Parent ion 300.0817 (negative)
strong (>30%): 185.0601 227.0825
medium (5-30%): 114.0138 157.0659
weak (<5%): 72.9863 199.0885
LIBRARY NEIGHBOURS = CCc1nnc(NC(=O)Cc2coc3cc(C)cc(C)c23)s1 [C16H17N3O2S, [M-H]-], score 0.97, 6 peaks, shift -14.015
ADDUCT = [M-H]-
FORMULA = C15H15N3O2S
FRAGMENTS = 185.0601 C12H9O2-, 157.0659 C11H9O-, 114.0138 C3H4N3S-
SMILES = Cc1cc(C)c2c(CC(=O)Nc3nnc(C)s3)coc2c1
NAME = 2-(4,6-dimethyl-1-benzofuran-3-yl)-N-(5-methyl-1,3,4-thiadiazol-2-yl)acetamide
INSTRUMENT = Bruker timsTOF Pro 2
COLLISION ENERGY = 40 eV
CCS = 175.3
